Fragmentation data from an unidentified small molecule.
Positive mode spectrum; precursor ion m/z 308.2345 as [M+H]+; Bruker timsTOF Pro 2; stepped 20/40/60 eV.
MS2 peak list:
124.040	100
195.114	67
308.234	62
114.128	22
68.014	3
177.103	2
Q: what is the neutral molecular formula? C17H29N3O2. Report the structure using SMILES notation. CCc1ocnc1C(=O)NCC(C)(C)N1CCCC(CC)C1.
